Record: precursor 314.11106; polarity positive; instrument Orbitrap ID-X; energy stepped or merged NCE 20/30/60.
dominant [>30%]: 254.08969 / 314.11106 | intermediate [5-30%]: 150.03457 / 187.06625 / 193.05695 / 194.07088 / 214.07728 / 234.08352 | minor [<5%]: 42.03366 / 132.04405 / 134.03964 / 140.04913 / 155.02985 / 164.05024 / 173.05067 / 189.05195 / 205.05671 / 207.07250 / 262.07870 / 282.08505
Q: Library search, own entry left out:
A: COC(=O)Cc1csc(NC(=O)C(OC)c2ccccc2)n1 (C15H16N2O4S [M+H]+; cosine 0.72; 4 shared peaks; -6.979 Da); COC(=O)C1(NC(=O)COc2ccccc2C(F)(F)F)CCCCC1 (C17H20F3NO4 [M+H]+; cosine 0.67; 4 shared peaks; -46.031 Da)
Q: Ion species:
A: [M+H]+
Q: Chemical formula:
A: C14H14F3N3O2
Q: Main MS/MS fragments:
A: 282.08505 C13H11F3N3O+, 254.08969 C12H11F3N3+, 234.08352 C12H10F2N3+, 194.07088 C12H8N3+, 189.05195 C9H8F3O+, 155.02985 C8H5F2O+, 132.04405 C8H6NO+, 42.03366 C2H4N+
Q: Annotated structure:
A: COC(C(=O)Nc1cnn(C)c1)c1ccccc1C(F)(F)F
